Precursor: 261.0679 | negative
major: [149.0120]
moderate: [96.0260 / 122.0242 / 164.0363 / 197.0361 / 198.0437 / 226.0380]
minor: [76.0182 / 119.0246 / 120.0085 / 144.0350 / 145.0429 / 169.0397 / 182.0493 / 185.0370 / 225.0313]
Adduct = [M-H]-
Neutral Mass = 262.0754
Candidate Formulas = C11H13F3N2S (+0.1 ppm), C13H11FN2O3 (-0.7 ppm), C8H14F4N2OS (-4.3 ppm), C7H17Cl2FN4O (-4.5 ppm), C7H16ClFN2O5 (+7.6 ppm); 31 CHNOPSFCl formulas within 10 ppm
Formula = C13H11FN2O3
Fragments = 197.0361 C11H5N2O2-, 149.0120 C7H3NO3-, 96.0260 C5H3FN-
Smiles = COc1ccc(O)c(NC(=O)c2ccncc2F)c1
Instrument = Bruker timsTOF Pro 2
Collision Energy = 40 eV
Ccs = 222.1
